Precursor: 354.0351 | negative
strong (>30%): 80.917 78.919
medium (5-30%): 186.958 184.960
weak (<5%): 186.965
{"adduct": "[M-H]-", "formula": "C15H18BrNO4", "diagnostic_ions": "78.919 = bromide", "groups": "carboxylic acid, amide, benzene ring, aryl bromide", "smiles": "Cc1ccc(OC(C)C(=O)NC2CC(C(=O)O)C2)c(Br)c1", "name": "(1s,3s)-3-[2-(2-bromo-4-methylphenoxy)propanamido]cyclobutane-1-carboxylic acid", "instrument": "Bruker timsTOF Pro 2", "collision_energy": "60 eV", "ccs": "176.5"}
